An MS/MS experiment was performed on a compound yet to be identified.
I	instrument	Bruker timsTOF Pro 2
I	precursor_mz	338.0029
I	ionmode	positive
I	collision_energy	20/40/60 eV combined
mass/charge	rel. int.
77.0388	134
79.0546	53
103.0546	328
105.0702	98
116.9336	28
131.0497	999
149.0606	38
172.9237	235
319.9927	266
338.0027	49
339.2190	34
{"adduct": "[M+H]+", "precursor_ion": "C14H13BrNO4+", "formula": "C14H12BrNO4", "smiles": "O=C(O)c1ccc(CCNC(=O)c2ccc(Br)o2)cc1"}
